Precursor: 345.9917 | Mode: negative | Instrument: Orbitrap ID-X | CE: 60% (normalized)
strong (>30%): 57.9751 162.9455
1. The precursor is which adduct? [M+Cl]-
2. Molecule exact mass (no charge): 311.0221
3. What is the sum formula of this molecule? C12H13N3OS3
4. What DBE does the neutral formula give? 8
5. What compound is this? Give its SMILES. CSc1nsc(SCCC(=O)Nc2ccccc2)n1
6. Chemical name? 3-{[3-(methylsulfanyl)-1,2,4-thiadiazol-5-yl]sulfanyl}-N-phenylpropanamide
